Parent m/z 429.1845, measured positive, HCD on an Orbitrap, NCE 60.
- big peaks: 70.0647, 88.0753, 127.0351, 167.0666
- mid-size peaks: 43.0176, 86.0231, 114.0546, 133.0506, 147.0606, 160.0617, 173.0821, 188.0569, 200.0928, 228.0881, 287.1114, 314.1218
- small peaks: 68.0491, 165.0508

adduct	[M+H]+
formula	C21H22F2N6O2
fragments	188.0569 C8H6N5O+, 167.0666 C10H9F2+, 160.0617 C7H6N5+, 133.0506 C6H5N4+, 127.0351 C7H5F2+, 114.0546 C5H8NO2+, 88.0753 C4H10NO+, 70.0647 C4H8N+
class	Phenylpyrrolidines
smiles	O=C(Nc1cnn2ccc(N3CCCC3c3cc(F)ccc3F)nc12)N1CCC(O)C1
name	Larotrectinib
